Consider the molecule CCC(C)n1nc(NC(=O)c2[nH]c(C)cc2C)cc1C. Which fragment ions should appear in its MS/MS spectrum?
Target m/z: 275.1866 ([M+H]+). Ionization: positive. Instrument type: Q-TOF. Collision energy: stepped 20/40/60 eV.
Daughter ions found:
m/z (Th) | Relative intensity
----- | -----
81.0451 | 5
96.0563 | 6
96.0816 | 8
98.0721 | 42
122.0610 | 9
124.0516 | 72
154.1349 | 19
180.1143 | 100
